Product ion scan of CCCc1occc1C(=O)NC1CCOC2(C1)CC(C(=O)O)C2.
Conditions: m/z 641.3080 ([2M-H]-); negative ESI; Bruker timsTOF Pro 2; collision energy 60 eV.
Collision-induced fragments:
large: 320.150 [C17H22NO5-], 152.071 [C8H10NO2-]
medium: 210.076 [C10H12NO4-], 246.151 [C15H20NO2-], 152.084 [C9H12O2-], 178.086 [C10H12NO2-]
small: 123.031, 137.080, 109.065 [C7H9O-], 202.121, 167.071 [C9H11O3-], 218.155 [C14H20NO-], 208.097 [C11H14NO3-], 206.113
